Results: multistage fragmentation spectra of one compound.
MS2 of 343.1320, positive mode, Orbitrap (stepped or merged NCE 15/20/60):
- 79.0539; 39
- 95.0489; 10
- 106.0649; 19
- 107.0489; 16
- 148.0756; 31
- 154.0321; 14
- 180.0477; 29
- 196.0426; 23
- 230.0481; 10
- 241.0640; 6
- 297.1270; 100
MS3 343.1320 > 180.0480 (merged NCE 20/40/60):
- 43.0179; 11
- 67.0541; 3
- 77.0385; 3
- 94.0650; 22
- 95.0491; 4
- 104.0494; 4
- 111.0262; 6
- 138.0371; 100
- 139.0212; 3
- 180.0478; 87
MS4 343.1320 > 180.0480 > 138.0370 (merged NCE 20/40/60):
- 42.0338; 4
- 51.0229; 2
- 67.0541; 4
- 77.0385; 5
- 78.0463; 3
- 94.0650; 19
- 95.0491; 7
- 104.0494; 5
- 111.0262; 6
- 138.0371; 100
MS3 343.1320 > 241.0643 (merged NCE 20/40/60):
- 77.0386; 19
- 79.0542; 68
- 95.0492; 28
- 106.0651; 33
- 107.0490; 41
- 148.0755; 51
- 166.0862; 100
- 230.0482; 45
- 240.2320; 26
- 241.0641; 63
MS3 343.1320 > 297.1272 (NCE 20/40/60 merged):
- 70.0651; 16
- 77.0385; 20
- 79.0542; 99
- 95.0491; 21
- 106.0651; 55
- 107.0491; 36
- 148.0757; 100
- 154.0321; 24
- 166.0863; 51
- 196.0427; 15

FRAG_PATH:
C15H23N2O5S+ -(C5H10O2)-> C10H13N2O3S+
C15H23N2O5S+ -(CH2O2)-> C14H21N2O3S+
Q: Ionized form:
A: [M+H]+
Q: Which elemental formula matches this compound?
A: C15H22N2O5S
Q: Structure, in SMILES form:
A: CC(=O)Nc1cc(S(=O)(=O)NC(CC(C)C)C(=O)O)ccc1C
